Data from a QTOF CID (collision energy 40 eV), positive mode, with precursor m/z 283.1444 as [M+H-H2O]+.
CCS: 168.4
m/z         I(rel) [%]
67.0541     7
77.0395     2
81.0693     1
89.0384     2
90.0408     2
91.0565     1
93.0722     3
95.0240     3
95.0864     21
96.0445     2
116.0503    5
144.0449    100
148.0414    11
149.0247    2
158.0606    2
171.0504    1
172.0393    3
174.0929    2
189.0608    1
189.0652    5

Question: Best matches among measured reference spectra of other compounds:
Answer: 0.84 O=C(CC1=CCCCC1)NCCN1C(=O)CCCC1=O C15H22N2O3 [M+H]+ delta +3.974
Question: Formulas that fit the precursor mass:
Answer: C17H20N2O3 (+1.0 ppm), C15H22F2N2S (+1.7 ppm), C13H24F3O2P (+3.6 ppm), C17H23ClF2 (+6.8 ppm); 33 CHNOPSFCl formulas within 10 ppm
Question: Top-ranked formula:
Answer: C17H20N2O3
Question: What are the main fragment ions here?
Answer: 189.0652 C10H9N2O2+; 144.0449 C9H6NO+; 116.0503 C8H6N+; 95.0864 C7H11+; 93.0722 C7H9+; 67.0541 C5H7+
Question: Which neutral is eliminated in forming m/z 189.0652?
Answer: C7H10
Question: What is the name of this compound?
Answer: N-[(1-hydroxycyclohexyl)methyl]-4-oxo-1,4-dihydroquinoline-2-carboxamide
Question: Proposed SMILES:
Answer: C1CCCC(O)(CNC(=O)c2cc(=O)c3ccccc3[nH]2)C1
